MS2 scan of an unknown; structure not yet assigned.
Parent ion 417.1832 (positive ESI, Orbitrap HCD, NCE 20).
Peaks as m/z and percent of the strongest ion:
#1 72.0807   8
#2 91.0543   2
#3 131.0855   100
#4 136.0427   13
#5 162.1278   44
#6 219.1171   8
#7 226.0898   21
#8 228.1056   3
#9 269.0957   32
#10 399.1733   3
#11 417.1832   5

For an [M+H]+ ion, the uncharged species has mass 417.1832 - 1.0073 = 416.1759 Da.
Formula: C22H28N2O4S, -2.5 ppm, RDBE 10 (one of 72 candidates at 5 ppm).
Annotated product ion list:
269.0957 C12H17N2O3S+, loss of C10H12O
226.0898 C11H16NO2S+, loss of C11H13NO2
162.1278 C11H16N+, loss of C11H13NO4S
136.0427 C4H10NO2S+, loss of C18H19NO2
131.0855 C10H11+, loss of C12H18N2O4S
Substructures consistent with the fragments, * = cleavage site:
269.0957 *C(=O)NCc1ccc(S(=O)(=O)N(CC)CC)cc1
226.0898 *Cc1ccc(S(=O)(=O)N(CC)CC)cc1
136.0427 *S(=O)(=O)N(CC)CC
131.0855 *C1(*)CCc2ccccc2C1
Compound: CCN(CC)S(=O)(=O)c1ccc(CNC(=O)C2(O)CCc3ccccc3C2)cc1; Formula: C22H28N2O4S
